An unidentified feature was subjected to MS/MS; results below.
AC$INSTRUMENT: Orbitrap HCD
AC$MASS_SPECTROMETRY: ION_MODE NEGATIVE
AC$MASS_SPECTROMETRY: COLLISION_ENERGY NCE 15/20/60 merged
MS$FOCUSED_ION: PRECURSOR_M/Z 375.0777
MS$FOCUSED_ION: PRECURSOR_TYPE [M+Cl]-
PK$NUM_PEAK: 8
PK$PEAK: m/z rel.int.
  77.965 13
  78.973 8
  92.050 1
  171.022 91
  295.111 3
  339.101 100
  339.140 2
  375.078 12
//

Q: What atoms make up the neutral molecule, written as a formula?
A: C15H20N2O5S
Q: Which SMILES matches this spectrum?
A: c1(S(N)(=O)=O)ccc(NC(=O)CCC2CC(C)(C)OC2=O)cc1
